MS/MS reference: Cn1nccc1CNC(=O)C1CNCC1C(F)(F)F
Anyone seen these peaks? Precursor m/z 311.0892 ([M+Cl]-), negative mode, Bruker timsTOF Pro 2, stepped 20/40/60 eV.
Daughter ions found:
67.002   4, 91.029   4, 92.014   10, 159.080   4, 160.086   3, 161.072   5, 173.080   5, 187.099   12, 188.083   15, 208.089   4
215.094   42, 235.101   63, 255.106   100, 275.112   81, 311.085   5
CCS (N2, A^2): 172.3
